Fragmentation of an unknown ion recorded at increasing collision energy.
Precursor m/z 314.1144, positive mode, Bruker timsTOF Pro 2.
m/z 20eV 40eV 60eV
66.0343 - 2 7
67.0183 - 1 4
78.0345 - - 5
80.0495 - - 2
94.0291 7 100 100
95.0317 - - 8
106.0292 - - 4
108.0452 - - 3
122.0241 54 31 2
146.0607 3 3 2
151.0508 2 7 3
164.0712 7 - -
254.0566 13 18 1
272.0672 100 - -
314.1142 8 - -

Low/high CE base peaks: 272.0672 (C13H10N3O4+) / 94.0291 (C5H4NO+).
Q: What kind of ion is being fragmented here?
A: [M+H]+
Q: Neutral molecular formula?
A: C16H15N3O4
Q: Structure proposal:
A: CC(C)Oc1cccnc1C(=O)Nc1ccc2oc(=O)[nH]c2c1
